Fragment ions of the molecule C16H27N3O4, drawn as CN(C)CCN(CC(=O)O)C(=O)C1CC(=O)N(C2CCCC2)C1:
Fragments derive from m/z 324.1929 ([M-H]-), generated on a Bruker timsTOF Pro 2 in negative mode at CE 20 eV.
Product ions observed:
MZ           height
=========================
138.0559     53
145.0981     177
150.0925     160
169.1337     38
178.0872     390
180.1032     161
183.1139     178
209.1286     37
235.1424     33
280.2033     181
324.1937     999
